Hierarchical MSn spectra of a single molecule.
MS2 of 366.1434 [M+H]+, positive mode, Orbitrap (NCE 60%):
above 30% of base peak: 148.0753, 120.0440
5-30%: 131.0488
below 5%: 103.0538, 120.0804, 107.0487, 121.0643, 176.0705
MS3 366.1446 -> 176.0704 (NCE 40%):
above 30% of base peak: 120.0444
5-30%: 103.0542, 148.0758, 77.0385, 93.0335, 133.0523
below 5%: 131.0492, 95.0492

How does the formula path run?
C20H20N3O4+ -(C10H10N2O2)-> C10H10NO2+
Formula	C20H19N3O4
Smiles	CCOc1ccccc1-c1noc(CN2C(=O)C(C)Oc3ccccc32)n1
Name	4-{[3-(2-ETHOXYPHENYL)-1,2,4-OXADIAZOL-5-YL]METHYL}-2-METHYL-3,4-DIHYDRO-2H-1,4-BENZOXAZIN-3-ONE
